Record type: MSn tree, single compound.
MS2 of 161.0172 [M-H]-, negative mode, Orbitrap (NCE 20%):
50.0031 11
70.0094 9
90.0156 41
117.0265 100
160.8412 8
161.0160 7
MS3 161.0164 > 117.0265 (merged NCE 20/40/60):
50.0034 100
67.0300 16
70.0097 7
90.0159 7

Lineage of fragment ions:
C5H3F2N2O2- -(CO2)-> C4H3F2N2-
Formula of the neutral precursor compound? C5H4F2N2O2
Connectivity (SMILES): c1cc(C(=O)O)n(C(F)F)n1
